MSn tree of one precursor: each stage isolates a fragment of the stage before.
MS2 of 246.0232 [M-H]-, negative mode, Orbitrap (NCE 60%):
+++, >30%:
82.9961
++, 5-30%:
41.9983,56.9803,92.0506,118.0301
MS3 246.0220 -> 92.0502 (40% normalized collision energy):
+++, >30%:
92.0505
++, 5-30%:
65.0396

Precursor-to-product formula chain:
C12H8NO3S- -(C6H2O3S)-> C6H6N-
1. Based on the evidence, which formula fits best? C12H9NO3S
2. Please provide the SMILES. O=C(O)c1ccc(NC(=O)c2cccs2)cc1
